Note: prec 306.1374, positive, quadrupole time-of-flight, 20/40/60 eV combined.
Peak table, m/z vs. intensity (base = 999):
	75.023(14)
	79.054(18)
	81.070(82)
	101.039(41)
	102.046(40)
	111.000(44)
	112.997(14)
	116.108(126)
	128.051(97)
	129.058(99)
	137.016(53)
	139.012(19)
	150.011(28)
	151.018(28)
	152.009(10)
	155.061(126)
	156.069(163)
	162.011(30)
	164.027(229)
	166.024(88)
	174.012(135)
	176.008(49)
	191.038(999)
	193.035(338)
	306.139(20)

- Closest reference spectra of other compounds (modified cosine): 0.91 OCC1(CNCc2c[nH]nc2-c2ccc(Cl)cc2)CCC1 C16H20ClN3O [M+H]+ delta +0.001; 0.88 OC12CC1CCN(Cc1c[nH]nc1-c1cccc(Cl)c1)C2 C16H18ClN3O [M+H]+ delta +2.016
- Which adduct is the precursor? [M+H]+
- Elemental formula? C16H20ClN3O
- Ion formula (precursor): C16H21ClN3O+
- Structure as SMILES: OC1CCC(NCc2c[nH]nc2-c2ccc(Cl)cc2)CC1
